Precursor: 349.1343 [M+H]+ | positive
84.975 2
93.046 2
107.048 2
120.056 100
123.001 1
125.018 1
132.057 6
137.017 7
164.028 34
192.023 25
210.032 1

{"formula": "C16H20N4O3S", "fragments": "192.023 C8H6N3OS+, 164.028 C7H6N3S+, 137.017 C6H5N2S+", "smiles": "CCOC(=O)C1CCCN(C(=O)c2csc(-c3cnn(C)c3)n2)C1", "instrument": "Bruker timsTOF Pro 2", "collision_energy": "60 eV", "ccs": "180.5"}
